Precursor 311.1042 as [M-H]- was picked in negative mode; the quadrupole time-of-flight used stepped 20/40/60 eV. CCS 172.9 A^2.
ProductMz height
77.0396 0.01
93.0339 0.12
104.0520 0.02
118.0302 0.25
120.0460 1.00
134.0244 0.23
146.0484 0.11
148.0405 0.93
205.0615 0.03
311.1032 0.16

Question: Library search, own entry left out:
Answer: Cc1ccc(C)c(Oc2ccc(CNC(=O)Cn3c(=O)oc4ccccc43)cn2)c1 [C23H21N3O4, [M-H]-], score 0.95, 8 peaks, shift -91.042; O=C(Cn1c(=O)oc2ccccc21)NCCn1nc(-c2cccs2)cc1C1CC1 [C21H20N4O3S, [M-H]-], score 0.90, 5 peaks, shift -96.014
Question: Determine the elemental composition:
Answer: C17H16N2O4
Question: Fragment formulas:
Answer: 148.0405 C8H6NO2-; 134.0244 C7H4NO2-; 120.0460 C7H6NO-; 118.0302 C7H4NO-; 93.0339 C6H5O-
Question: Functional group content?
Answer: amide, methoxy, benzene ring
Question: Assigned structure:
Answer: COc1ccccc1CNC(=O)Cn1c(=O)oc2ccccc21
